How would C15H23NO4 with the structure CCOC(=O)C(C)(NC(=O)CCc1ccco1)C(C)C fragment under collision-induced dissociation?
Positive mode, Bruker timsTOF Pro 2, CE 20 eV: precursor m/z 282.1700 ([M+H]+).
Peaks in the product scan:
S 30-100%: [86.096 [C5H12N+] 160.134 [C8H18NO2+] 208.134 [C12H18NO2+]]
M 5-30%: [81.034 [C5H5O+] 236.129 [C13H18NO3+]]
W 0-5%: [87.080 [C5H11O+] 143.107 [C8H15O2+] 282.170 [C15H24NO4+]]
